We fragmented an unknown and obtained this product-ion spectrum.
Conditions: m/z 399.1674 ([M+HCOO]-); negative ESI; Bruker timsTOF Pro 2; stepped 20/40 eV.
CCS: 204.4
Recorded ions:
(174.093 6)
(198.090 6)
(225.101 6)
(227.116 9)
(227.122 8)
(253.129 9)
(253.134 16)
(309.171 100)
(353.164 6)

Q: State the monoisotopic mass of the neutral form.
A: 354.1692
Q: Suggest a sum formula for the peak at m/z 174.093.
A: C11H12NO-
Q: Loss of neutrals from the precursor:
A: CH2O2 (formic acid from the adduct) to 353.164
Q: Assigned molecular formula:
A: C19H22N4O3
Q: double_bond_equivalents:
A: 11
Q: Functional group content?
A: carboxylic acid; amide; benzene ring; piperidine
Q: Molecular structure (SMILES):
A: O=C(O)c1cn(C2CCN(C(=O)c3ccc(C4CCC4)cc3)CC2)nn1
Q: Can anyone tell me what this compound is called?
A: 1-[1-(4-cyclobutylbenzoyl)piperidin-4-yl]-1H-1,2,3-triazole-4-carboxylic acid
